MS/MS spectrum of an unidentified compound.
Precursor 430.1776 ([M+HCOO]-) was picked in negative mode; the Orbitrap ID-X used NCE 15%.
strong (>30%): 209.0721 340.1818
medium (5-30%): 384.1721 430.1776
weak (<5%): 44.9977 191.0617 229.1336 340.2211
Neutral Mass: 385.1802
Precursor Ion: C22H25FN3O5-
Fragments: 384.1721 C21H23FN3O3-, 340.1818 C20H23FN3O-
Neutral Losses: CH2O2 (formic acid from the adduct) to 384.1721
Formula: C21H24FN3O3
Rdbe: 11
Groups: urea; carbamate; benzene ring; aryl fluoride
Smiles: CC(C)(C)c1ccc(NC(=O)NCC2CN(c3ccc(F)cc3)C(=O)O2)cc1
